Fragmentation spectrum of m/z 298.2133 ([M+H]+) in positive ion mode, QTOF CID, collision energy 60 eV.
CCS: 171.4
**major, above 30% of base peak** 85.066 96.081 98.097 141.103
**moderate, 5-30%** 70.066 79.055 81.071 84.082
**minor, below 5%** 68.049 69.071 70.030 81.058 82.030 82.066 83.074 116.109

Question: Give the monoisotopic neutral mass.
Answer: 297.2052
Question: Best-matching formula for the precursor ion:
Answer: C15H28N3O3+
Question: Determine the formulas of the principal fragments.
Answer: 141.103 C7H13N2O+, 98.097 C6H12N+, 96.081 C6H10N+
Question: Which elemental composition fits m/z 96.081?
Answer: C6H10N+
Question: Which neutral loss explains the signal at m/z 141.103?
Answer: C8H15NO2
Question: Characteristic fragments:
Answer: 84.082 = tetrahydropyridinium (piperidine type)
Question: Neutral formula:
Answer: C15H27N3O3
Question: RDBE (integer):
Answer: 4
Question: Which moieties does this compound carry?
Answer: amide, methoxy, urea, piperidine
Question: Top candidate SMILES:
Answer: COC1CC(N(C)C(=O)NCC2CCCN(C(C)=O)C2)C1
